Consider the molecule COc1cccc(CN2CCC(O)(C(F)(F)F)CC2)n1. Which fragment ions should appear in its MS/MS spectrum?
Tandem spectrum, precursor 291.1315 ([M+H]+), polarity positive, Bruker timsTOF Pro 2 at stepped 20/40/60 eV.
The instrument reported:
High, 30-100%: [122.060, 291.132]
Mid, 5-30%: [77.039, 79.042, 92.050, 94.065, 107.037, 182.079]
